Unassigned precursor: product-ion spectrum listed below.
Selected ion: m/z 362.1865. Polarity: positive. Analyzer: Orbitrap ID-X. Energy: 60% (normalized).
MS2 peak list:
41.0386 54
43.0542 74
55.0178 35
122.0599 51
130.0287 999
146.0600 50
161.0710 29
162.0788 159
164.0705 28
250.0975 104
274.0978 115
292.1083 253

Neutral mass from [M+H]+: 362.1865 - 1.0073 = 361.1792 Da.
Formula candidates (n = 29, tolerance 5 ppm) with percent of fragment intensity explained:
C22H23N3O2 +0.5 ppm, 100%
C19H24FN3O3 -2.6 ppm, 76%
C15H20FN9O +4.8 ppm, 80%
C22H23N3O2 (+0.5 ppm, RDBE 13) gives the best fit to the product ions.
Fragment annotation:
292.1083 C17H14N3O2+, loss of C5H10
274.0978 C17H12N3O+, loss of C5H12O
250.0975 C15H12N3O+, loss of C7H12O
162.0788 C9H10N2O+, loss of C13H14NO
146.0600 C9H8NO+, loss of C13H16N2O
130.0287 C8H4NO+, loss of C14H20N2O
122.0599 C7H8NO+, loss of C15H16N2O
43.0542 C3H7+, loss of C19H17N3O2
41.0386 C3H5+, loss of C19H19N3O2
Product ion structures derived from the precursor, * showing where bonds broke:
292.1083 *N1C(=O)CCc2cc(NC(=O)c3ccc(C#N)cc3)ccc21
162.0788 *Nc1ccc2c(c1)CCC(=O)N2*
146.0600 *c1ccc2c(c1)CCC(=O)N2*
130.0287 *C(=O)c1ccc(C#N)cc1
What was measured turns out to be c12cc(NC(=O)c3ccc(C#N)cc3)ccc1N(CCC(C)C)C(=O)CC2, i.e. C22H23N3O2.
